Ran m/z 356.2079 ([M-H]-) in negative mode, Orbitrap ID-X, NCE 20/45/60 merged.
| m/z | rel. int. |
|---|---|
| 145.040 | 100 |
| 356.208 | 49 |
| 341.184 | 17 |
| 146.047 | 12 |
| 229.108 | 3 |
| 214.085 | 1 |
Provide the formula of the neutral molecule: C19H27N5O2
Groups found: amide; methoxy; tertiary amine; benzene ring; piperazine; pyrrolidine; imidazole
Structure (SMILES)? COc1ccc2nc(CN3CCN(CC(=O)N4CCCC4)CC3)[nH]c2c1
